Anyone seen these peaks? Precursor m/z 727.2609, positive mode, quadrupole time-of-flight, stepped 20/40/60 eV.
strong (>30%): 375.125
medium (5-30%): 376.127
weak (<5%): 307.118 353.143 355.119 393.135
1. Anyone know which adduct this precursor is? [2M+Na]+
2. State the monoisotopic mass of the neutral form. 352.1347
3. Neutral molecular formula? C16H18F2N4O3
4. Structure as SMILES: CC(=O)NC(c1nc(-c2ccnc(OC(F)F)c2)no1)C1CCCC1
5. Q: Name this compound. N-[cyclopentyl({3-[2-(difluoromethoxy)pyridin-4-yl]-1,2,4-oxadiazol-5-yl})methyl]acetamide
